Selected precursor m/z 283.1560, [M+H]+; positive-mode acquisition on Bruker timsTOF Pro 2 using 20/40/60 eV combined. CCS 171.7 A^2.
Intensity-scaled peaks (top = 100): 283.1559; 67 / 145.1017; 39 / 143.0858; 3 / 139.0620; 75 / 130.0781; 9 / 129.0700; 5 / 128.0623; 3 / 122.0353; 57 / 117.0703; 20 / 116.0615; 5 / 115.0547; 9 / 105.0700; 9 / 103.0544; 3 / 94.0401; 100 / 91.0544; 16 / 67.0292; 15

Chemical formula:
C16H18N4O
Report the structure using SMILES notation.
CC1(NC(=O)c2nccnc2N)CCc2ccccc2C1
